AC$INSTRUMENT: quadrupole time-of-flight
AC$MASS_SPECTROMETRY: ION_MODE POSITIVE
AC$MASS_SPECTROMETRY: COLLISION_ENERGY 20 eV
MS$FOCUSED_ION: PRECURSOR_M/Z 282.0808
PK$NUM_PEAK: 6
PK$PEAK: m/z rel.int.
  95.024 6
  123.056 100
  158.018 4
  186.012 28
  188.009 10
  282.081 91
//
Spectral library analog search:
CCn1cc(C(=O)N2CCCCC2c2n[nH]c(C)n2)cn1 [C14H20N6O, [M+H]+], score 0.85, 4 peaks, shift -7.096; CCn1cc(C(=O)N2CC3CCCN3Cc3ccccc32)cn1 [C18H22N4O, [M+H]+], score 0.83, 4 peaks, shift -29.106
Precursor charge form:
[M+H]+
What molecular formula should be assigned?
C13H13ClFN3O
Write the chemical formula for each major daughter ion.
186.012 C8H6ClFNO+, 123.056 C6H7N2O+, 95.024 C4H3N2O+
Give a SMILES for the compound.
CCn1cc(C(=O)N(C)c2ccc(F)c(Cl)c2)cn1
